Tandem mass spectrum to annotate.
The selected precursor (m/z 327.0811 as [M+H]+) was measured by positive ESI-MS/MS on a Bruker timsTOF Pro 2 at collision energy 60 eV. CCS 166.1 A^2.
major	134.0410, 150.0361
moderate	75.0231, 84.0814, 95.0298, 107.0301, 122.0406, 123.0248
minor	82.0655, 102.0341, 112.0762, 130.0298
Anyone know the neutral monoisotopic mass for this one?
326.0737
Determine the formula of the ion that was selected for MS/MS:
C14H16FN2O4S+
MS2 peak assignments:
134.0410 C8H5FN+, 84.0814 C5H10N+, 75.0231 C6H3+
Suggest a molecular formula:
C14H15FN2O4S
Functional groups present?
carboxylic acid, sulfonamide, benzene ring, indole, pyrrolidine, aryl fluoride
Best-matching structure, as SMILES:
C1CN(S(=O)(=O)c2c[nH]c3cccc(F)c23)CC1(C)C(=O)O
